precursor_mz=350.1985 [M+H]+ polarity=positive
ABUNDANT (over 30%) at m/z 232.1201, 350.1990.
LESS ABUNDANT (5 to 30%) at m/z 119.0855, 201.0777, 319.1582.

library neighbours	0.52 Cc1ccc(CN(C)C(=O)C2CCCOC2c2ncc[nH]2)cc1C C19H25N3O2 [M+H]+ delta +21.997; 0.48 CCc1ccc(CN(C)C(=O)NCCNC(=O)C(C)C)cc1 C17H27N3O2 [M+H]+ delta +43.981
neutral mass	349.1903
formula	C20H23N5O
fragments	319.1582 C19H19N4O+, 232.1201 C11H14N5O+, 201.0777 C10H9N4O+, 119.0855 C9H11+
smiles	c1cc(C(C)N(C)C(=O)Nc2ccn(Cc3ccccn3)n2)ccc1C
instrument	Bruker timsTOF Pro 2
collision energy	20 eV
ccs	184.5
